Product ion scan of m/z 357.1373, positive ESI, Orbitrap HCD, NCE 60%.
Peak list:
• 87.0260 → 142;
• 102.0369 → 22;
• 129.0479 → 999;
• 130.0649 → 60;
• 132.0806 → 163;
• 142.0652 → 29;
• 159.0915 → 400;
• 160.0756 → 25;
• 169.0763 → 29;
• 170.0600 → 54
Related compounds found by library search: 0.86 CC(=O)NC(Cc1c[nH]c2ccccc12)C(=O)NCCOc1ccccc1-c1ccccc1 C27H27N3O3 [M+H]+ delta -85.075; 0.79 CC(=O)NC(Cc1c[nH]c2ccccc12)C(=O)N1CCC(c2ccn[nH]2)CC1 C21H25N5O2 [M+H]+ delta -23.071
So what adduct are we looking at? [M+H]+
Neutral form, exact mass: 356.1307
Possible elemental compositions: C16H22FN2O4P (-0.3 ppm), C17H22ClFN2O3 (-0.8 ppm), C13H20F4N4OS (+1.8 ppm), C18H20N4O2S (-1.9 ppm); 42 CHNOPSFCl formulas within 5 ppm
Which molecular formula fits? C18H20N4O2S
Which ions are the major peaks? 159.0915 C10H11N2+; 132.0806 C9H10N+; 129.0479 C5H9N2S+
What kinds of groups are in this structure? amide, benzene ring, indole, thiazole
Proposed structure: CC(=O)NC(Cc1c[nH]c2ccccc12)C(=O)Nc1nc(C)c(C)s1
